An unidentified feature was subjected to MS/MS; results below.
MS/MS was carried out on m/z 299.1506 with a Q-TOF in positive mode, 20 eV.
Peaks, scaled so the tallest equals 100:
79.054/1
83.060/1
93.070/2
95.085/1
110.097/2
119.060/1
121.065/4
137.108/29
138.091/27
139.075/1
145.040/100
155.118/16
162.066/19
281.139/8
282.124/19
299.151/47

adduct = [M+H]+
formula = C16H18N4O2
smiles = O=C(NC1CCC(=O)NC1C1CC1)c1cc2cccnc2[nH]1
name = N-[(2S,3R)-2-cyclopropyl-6-oxopiperidin-3-yl]-1H-pyrrolo[2,3-b]pyridine-2-carboxamide
